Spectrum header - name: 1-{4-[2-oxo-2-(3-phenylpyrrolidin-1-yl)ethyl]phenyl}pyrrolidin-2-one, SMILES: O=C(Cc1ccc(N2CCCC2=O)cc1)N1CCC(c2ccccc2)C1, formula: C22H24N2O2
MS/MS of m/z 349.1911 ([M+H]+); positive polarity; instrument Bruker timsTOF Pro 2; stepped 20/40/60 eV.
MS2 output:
strong (>30%): 349.193 [C22H25N2O2+] 174.092 [C11H12NO+]
medium (5-30%): 148.113 [C10H14N+] 131.086 [C10H11+] 106.066 [C7H8N+] 91.055 [C7H7+]
weak (<5%): 202.087 [C12H12NO2+] 146.097 [C10H12N+]
Ion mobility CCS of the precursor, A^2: 195.6
